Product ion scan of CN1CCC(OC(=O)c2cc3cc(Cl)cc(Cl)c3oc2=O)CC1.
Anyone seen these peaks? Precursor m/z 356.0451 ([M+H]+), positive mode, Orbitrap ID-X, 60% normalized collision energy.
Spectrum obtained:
42.034/3.8 [C2H4N+]
44.049/100.0 [C2H6N+]
55.054/25.6 [C4H7+]
70.065/33.1 [C4H8N+]
96.080/2.9 [C6H10N+]
98.096/68.7 [C6H12N+]
258.955/2.9 [C10H5Cl2O4+]
